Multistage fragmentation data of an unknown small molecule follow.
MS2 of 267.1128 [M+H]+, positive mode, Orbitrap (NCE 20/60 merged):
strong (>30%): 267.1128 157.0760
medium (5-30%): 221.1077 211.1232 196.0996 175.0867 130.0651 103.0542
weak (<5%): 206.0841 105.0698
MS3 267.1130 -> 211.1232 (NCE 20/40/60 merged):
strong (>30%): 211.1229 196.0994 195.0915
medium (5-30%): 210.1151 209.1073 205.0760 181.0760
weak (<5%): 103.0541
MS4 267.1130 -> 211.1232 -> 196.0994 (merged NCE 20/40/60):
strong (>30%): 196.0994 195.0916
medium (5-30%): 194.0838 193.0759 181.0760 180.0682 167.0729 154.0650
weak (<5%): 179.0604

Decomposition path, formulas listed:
C16H15N2O2+ -(C2O2)-> C14H15N2+ -(CH3)-> C13H12N2+
Question: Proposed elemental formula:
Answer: C16H14N2O2
Question: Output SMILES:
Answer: Cc1cc2ncc(-c3ccc(O)c(O)c3)nc2cc1C
Question: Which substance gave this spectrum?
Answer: Tyrphostin AG1433
